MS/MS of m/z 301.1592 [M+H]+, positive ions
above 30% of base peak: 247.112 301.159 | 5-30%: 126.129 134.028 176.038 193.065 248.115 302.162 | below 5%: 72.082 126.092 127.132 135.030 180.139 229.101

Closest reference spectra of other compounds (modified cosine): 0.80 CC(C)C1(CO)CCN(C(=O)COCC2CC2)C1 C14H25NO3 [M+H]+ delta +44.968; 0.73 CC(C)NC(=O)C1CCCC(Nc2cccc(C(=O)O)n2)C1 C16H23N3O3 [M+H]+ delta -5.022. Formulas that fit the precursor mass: C19H21FO2 (-2.1 ppm), C14H24N2O3S (+3.9 ppm), C11H22F2N2O5 (+7.5 ppm), C14H27ClF2S (+9.7 ppm); 30 CHNOPSFCl formulas within 10 ppm. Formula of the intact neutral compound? C14H24N2O3S. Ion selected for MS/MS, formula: C14H25N2O3S+. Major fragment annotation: 247.112 C10H19N2O3S+, 134.028 C4H8NO2S+, 126.129 C8H16N+. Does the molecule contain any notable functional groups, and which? amide; sulfonamide. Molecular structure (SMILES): O=C(CCN1CCCS1(=O)=O)N(C1CCC1)C1CCC1. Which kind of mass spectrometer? Bruker timsTOF Pro 2. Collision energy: 20 eV. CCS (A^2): 167.0.
